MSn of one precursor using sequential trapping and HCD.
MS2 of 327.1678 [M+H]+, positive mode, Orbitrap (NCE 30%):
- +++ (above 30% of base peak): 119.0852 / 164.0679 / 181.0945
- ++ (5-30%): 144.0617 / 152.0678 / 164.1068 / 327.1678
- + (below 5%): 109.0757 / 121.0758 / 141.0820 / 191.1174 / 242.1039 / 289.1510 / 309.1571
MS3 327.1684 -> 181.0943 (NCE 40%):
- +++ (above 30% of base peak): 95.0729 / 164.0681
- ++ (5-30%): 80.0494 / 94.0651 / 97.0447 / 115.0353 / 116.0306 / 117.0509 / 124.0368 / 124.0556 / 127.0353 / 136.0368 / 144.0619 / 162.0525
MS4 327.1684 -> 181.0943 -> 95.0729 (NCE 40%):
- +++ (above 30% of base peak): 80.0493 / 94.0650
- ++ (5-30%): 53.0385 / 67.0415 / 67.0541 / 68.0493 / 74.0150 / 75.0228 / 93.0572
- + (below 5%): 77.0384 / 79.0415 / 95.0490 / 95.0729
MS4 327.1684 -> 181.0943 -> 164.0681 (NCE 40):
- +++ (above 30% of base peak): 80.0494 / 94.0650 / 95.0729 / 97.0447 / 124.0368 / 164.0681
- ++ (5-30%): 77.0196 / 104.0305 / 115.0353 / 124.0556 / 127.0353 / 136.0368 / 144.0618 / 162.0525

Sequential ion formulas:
C17H22F3N2O+ -(C10H10O)-> C7H12F3N2+ -(CH3F3N)-> C6H9N+
C17H22F3N2O+ -(C10H10O)-> C7H12F3N2+ -(H3N)-> C7H9F3N+
Provide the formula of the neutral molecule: C17H21F3N2O. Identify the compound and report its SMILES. CCc1cccc(CC(=O)NCC23CNCC2(C(F)(F)F)C3)c1.
